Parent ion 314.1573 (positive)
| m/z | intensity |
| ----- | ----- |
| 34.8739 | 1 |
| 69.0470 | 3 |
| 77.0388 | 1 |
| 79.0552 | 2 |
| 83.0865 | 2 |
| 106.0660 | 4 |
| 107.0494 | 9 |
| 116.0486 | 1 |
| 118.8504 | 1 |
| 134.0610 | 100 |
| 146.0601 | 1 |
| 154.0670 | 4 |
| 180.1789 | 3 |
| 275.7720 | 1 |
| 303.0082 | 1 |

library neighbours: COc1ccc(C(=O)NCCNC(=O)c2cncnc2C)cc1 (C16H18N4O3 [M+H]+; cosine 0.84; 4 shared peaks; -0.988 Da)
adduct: [M+H]+
candidate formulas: C9H21F2N7OS (+1.2 ppm), C11H27N3O3S2 (+2.0 ppm), C16H21F2NO3 (+3.4 ppm), C14H18F3N5 (-4.5 ppm); 28 CHNOPSFCl formulas within 10 ppm
formula: C16H21F2NO3
fragments: 107.0494 C7H7O+
groups: amide; benzene ring
smiles: Cc1cccc(OC(F)F)c1NC(=O)COC1CCCCC1
instrument: Bruker timsTOF Pro 2
collision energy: 40 eV
ccs: 254.8
